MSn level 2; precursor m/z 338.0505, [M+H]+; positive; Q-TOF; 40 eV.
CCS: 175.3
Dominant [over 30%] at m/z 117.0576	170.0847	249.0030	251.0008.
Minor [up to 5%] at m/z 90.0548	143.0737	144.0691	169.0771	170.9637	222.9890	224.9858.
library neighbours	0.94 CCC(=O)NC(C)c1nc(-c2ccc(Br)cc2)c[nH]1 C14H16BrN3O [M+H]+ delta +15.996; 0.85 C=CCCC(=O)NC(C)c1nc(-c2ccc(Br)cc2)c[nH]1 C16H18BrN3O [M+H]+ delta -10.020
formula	C14H16BrN3O2
fragments	249.0030 C11H10BrN2+, 170.0847 C11H10N2+, 169.0771 C11H9N2+
groups	amide, methoxy, benzene ring, imidazole, aryl bromide
smiles	COCC(=O)NC(C)c1nc(-c2ccc(Br)cc2)c[nH]1
